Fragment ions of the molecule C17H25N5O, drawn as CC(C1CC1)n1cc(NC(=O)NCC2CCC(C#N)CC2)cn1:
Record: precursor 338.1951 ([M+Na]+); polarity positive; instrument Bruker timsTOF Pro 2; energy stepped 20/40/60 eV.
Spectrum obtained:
m/z  Intensity (%)  label
80.050  43  C5H6N+
81.045  41  C4H5N2+
108.056  100  C5H6N3+
193.146  51  C10H17N4+
CCS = 182.2
